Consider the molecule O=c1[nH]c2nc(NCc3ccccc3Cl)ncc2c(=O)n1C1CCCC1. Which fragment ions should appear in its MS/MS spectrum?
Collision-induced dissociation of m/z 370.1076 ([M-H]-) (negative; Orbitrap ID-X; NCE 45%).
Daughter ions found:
41.998 11 CNO-
44.998 5
223.062 56
259.038 11
266.067 80 C13H8N5O2-
302.044 40 C13H9ClN5O2-
334.130 100 C18H16N5O2-
370.107 55 C18H17ClN5O2-
